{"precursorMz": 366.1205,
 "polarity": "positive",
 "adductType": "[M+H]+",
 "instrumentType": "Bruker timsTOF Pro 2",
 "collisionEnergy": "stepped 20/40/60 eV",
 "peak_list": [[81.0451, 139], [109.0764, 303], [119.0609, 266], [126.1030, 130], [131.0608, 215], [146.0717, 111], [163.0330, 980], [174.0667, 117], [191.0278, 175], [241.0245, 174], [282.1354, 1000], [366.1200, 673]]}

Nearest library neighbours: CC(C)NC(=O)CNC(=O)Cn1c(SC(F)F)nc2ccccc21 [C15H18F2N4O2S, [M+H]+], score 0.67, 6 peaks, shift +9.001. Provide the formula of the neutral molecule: C16H17F2N5OS. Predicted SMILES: CC(Cn1cccn1)NC(=O)Cn1c(SC(F)F)nc2ccccc21.
